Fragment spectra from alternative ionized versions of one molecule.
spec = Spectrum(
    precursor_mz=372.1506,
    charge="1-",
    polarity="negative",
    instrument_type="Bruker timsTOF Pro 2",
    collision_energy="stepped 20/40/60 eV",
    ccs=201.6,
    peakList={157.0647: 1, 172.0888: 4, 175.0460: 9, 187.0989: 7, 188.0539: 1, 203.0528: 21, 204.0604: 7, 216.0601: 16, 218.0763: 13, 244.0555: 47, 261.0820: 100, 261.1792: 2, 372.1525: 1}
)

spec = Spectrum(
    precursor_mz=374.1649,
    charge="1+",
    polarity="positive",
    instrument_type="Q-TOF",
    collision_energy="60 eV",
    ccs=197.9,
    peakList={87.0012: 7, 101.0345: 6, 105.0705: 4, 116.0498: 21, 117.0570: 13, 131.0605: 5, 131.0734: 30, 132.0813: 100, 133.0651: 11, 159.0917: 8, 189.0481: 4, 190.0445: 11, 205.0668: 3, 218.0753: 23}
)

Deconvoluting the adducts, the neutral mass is 373.1579 from 372.1506 as [M-H]-; 373.1576 from 374.1649 as [M+H]+.
- Give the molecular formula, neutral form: C18H23N5O2S
- Which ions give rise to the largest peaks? from the [M-H]- precursor, 261.0820 C12H13N4OS-, 244.0555 C12H10N3OS-, 218.0763 C11H12N3S-, 216.0601 C11H10N3S-, 204.0604 C10H10N3S-
- What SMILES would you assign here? CCc1ccc(-c2nnc(SCC(=O)NC(=O)NC3CCCC3)[nH]2)cc1
